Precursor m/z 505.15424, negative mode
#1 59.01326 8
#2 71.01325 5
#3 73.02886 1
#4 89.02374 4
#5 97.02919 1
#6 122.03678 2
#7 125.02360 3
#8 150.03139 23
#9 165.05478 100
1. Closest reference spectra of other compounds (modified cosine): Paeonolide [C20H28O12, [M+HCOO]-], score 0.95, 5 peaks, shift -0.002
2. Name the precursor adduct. [M+HCOO]-
3. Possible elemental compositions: C10H29Cl2F2N10O2P (+0.6 ppm), C18H26F5N2O4P (+2.2 ppm), C18H31Cl2F5O3 (-2.2 ppm), C20H28O12 (-4.4 ppm), C20H22ClFN8O2 (+4.8 ppm); 143 CHNOPSFCl formulas within 5 ppm
4. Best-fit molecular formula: C20H28O12
5. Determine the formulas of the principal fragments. 165.05478 C9H9O3-; 150.03139 C8H6O3-; 89.02374 C3H5O3-; 71.01325 C3H3O2-; 59.01326 C2H3O2-
6. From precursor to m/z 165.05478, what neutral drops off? C12H20O11
7. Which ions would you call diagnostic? 59.01326 = acetate or sugar cross-ring ion
8. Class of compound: Organic oxygen compounds > Organooxygen compounds
9. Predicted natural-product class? Polyketides; Phloroglucinols
10. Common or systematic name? Apiopaeonoside
11. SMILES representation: c1(C(C)=O)ccc(OC)cc1OC1OC(COC2OCC(O)(CO)C2O)C(O)C(O)C1O
12. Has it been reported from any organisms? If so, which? Paeonia suffruticosa
13. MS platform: Orbitrap ID-X
14. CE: 60% (normalized)
